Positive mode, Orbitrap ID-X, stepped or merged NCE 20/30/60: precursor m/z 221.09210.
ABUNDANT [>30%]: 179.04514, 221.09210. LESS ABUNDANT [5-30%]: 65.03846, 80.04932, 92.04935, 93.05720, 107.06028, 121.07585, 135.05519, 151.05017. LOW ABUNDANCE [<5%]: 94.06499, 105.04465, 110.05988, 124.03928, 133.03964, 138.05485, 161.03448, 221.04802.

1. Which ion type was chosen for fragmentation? [M+H]+
2. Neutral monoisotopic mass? 220.0848
3. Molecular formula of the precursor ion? C11H13N2O3+
4. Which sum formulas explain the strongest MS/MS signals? 179.04514 C8H7N2O3+; 151.05017 C7H7N2O2+; 135.05519 C7H7N2O+; 133.03964 C7H5N2O+; 107.06028 C6H7N2+; 105.04465 C6H5N2+
5. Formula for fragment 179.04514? C8H7N2O3+
6. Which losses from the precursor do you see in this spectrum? C3H6 (propene) to 179.04514; C4H8O2 (C4H8O2) to 133.03964
7. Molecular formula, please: C11H12N2O3
8. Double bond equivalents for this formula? 7
9. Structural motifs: carboxylic acid; benzene ring; imidazole
10. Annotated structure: CC(C)n1c(=O)[nH]c2ccc(C(=O)O)cc21
